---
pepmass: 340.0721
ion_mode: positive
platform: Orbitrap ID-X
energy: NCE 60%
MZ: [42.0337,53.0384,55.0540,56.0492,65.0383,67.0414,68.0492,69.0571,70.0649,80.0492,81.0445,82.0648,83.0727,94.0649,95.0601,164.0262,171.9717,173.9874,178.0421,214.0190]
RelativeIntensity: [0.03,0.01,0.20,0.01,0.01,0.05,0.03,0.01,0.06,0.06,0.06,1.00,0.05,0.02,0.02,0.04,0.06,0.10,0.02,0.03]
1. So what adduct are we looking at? [M+H]+
2. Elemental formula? C14H15Cl2N5O
3. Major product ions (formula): 173.9874 C7H6Cl2N+, 171.9717 C7H4Cl2N+, 83.0727 C5H9N+, 82.0648 C5H8N+, 81.0445 C4H5N2+, 80.0492 C5H6N+, 70.0649 C4H8N+, 55.0540 C4H7+
4. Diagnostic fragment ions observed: 70.0649 = pyrrolinium (proline/pyrrolidine immonium)
5. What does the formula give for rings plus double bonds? 9
6. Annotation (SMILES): O=C(CN1CCC(n2ccnn2)C1)Nc1ccc(Cl)cc1Cl
